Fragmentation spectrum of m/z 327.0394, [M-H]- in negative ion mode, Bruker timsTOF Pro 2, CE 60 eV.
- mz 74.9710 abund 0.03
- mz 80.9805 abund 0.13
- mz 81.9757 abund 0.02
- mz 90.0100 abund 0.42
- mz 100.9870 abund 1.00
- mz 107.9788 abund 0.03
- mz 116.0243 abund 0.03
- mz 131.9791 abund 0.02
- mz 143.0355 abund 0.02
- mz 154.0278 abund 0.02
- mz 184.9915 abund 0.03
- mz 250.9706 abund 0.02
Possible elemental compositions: C12H13FN4O2S2 (+0.9 ppm), C7H14ClF4N4O2P (-3.7 ppm), C7H15ClF2N2O8 (-5.6 ppm); 104 CHNOPSFCl formulas within 10 ppm. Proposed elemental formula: C12H13FN4O2S2. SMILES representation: CC(C)(C)n1cc(C#N)c(NS(=O)(=O)c2sccc2F)n1. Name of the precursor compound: N-(1-tert-butyl-4-cyano-1H-pyrazol-3-yl)-3-fluorothiophene-2-sulfonamide.
